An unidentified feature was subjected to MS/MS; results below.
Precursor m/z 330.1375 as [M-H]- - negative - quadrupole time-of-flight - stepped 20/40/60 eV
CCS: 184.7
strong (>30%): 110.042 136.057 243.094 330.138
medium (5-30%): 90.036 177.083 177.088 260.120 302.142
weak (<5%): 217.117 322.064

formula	C16H18FN5O2
rdbe	10
smiles	n1(C2CCCN(c3cccc(F)c3)C2=O)cc(CNC(C)=O)nn1
